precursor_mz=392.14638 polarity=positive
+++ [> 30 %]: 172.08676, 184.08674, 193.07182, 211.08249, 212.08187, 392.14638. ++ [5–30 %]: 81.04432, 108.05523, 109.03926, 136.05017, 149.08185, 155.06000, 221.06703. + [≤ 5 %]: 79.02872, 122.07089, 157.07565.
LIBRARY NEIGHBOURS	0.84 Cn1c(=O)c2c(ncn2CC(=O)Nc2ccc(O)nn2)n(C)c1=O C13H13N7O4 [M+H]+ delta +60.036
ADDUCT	[M+H]+
CANDIDATE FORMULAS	C17H19F2N7S (+0.1 ppm), C19H17N7O3 (-0.5 ppm), C13H24F3N3O5S (+0.6 ppm), C13H31Cl2N5S2 (-1.8 ppm); 60 CHNOPSFCl formulas within 5 ppm
FORMULA	C19H17N7O3
SMILES	Cn1c(=O)c2c(ncn2CC(=O)Nc2ccc(-c3ccccc3)nn2)n(C)c1=O
INSTRUMENT	Orbitrap ID-X
COLLISION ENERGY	merged NCE 15/20/60
